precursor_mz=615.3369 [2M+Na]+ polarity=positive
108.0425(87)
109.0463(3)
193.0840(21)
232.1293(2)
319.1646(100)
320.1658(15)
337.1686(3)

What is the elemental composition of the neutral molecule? C15H24N2O4
Which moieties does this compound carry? carboxylic acid, amide
What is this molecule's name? 3-[(3,5-dimethyl-1,2-oxazol-4-yl)(methyl)carbamoyl]-3,5-dimethylhexanoic acid
Output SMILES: Cc1noc(C)c1N(C)C(=O)C(C)(CC(=O)O)CC(C)C
Which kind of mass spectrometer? Bruker timsTOF Pro 2
CE: 60 eV
Collision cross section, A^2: 247.2
